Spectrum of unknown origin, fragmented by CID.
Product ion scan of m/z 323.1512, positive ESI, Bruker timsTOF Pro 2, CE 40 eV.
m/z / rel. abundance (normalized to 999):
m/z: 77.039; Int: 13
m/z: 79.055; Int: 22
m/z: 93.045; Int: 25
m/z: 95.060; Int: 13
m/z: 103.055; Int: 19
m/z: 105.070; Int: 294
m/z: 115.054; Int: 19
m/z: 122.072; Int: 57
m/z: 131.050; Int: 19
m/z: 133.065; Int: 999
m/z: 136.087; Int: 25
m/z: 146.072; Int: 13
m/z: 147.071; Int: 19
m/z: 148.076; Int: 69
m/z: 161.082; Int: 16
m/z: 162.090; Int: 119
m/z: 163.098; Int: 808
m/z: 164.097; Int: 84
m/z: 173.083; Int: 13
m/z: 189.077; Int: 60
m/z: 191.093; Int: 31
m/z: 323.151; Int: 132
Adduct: [M+H]+
Neutral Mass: 322.1430
Formula: C18H18N4O2
Groups: amide; phenol; benzene ring; pyridine; pyrazole
Name: N-{1,3-dimethyl-1H-pyrazolo[3,4-b]pyridin-5-yl}-7-hydroxy-2,3-dihydro-1H-indene-1-carboxamide
Smiles: C1CC(C(=O)Nc2cnc3c(c2)c(C)nn3C)c2c(O)cccc21
